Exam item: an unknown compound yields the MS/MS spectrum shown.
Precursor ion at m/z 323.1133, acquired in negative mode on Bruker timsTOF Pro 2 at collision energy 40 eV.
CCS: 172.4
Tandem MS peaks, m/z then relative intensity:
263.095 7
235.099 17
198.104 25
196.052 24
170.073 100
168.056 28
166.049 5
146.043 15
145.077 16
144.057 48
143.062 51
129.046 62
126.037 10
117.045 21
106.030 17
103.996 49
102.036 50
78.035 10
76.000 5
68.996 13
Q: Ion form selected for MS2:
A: [M-H]-
Q: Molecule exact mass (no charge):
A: 324.1198
Q: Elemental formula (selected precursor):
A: C15H14F3N4O-
Q: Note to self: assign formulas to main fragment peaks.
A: 168.056 C10H6N3-, 144.057 C8H6N3-, 129.046 C8H5N2-, 103.996 C3F2NO-, 102.036 C4H5FNO-
Q: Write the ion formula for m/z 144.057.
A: C8H6N3-
Q: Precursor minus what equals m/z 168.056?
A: C5H8F3NO
Q: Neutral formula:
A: C15H15F3N4O
Q: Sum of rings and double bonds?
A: 9
Q: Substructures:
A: amide; aniline nitrogen; benzene ring; pyrrolidine; trifluoromethyl
Q: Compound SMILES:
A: C(=O)(NCC(F)(F)F)C1CCCN1c1cnc2ccccc2n1
